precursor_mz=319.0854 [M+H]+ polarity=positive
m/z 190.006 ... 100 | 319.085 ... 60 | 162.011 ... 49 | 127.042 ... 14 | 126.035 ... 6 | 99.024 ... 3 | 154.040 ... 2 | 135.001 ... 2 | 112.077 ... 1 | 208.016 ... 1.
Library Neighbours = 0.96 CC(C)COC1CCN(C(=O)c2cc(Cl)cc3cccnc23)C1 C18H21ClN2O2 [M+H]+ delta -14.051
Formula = C16H15ClN2O3
Fragments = 190.006 C10H5ClNO+, 162.011 C9H5ClN+, 127.042 C9H5N+, 126.035 C9H4N+
Smiles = O=C(O)C1CCN(C(=O)c2cc(Cl)cc3cccnc23)CC1
Instrument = Bruker timsTOF Pro 2
Collision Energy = stepped 20/40/60 eV
Ccs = 169.9
